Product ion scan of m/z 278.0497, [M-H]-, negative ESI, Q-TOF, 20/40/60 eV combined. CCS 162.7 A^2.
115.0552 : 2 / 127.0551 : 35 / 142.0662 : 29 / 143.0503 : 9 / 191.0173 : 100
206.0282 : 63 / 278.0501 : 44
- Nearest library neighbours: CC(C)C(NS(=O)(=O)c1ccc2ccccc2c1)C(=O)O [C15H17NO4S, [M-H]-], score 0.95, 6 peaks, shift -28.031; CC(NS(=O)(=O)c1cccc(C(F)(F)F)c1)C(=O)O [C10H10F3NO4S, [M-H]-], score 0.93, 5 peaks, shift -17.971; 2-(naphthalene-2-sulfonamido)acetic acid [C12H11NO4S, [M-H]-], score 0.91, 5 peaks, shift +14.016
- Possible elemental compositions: C11H7F2N5O2 (+0.7 ppm), C13H13NO4S (+1.6 ppm), C10H11F2NO6 (+5.5 ppm), C12H16Cl2FNO (-8.3 ppm); 34 CHNOPSFCl formulas within 10 ppm
- Candidate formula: C13H13NO4S
- Which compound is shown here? (2R)-2-(naphthalene-2-sulfonamido)propanoic acid
- Give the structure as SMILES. CC(NS(=O)(=O)c1ccc2ccccc2c1)C(=O)O
